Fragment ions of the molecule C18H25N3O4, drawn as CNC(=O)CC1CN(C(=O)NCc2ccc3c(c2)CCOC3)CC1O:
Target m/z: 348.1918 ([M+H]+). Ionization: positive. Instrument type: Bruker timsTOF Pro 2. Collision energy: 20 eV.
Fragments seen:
# +++ (over 30%)
147.081 [C10H11O+] 159.114 [C7H15N2O2+]
# ++ (5 to 30%)
128.071 [C6H10NO2+] 185.093 [C8H13N2O3+] 202.119 [C8H16N3O3+] 348.192 [C18H26N3O4+]
# + (up to 5%)
141.103 [C7H13N2O+] 305.184 331.165 [C18H23N2O4+]
Collision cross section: 184.7
